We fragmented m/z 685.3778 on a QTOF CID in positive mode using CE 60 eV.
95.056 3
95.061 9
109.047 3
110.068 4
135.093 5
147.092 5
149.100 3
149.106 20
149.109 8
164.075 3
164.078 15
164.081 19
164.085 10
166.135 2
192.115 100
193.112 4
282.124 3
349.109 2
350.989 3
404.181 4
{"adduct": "[2M+H]+", "neutral_mass": "342.1856", "formula": "C19H23FN4O", "fragments": "193.112 C11H14FN2+; 164.081 C8H10N3O+; 149.106 C9H13N2+; 147.092 C9H11N2+; 95.061 C5H7N2+", "smiles": "Cc1n[nH]cc1C1CCN(C(=O)NC2CC2c2cccc(F)c2)CC1"}
